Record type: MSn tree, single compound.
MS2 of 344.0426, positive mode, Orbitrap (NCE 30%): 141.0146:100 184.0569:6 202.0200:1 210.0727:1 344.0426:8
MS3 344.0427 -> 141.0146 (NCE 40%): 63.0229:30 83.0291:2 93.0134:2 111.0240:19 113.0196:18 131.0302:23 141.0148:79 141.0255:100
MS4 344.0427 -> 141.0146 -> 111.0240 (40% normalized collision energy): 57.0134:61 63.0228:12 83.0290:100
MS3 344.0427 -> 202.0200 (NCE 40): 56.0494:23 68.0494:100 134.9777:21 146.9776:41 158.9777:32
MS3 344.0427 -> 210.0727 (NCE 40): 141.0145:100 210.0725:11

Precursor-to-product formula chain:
C14H13ClF2N3OS+ -(C7H10ClN3S)-> C7H3F2O+
C14H13ClF2N3OS+ -(C7H4F2O)-> C7H9ClN3S+
C14H13ClF2N3OS+ -(C3H3ClN2S)-> C11H10F2NO+
Question: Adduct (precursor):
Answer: [M+H]+
Question: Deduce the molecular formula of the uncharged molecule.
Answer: C14H12ClF2N3OS
Question: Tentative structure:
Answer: O=C(c1c(F)cccc1F)N1CCN(c2ncc(Cl)s2)CC1
